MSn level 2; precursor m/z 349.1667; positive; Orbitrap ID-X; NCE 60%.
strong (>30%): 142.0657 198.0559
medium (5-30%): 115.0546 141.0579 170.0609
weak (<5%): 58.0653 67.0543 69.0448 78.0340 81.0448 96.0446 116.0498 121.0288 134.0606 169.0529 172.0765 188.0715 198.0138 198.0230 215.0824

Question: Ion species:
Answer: [M+H]+
Question: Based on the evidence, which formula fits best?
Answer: C20H20N4O2
Question: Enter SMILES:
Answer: O=C(NC1CC(Cn2cccn2)C1)c1ccc(Oc2cccnc2)cc1
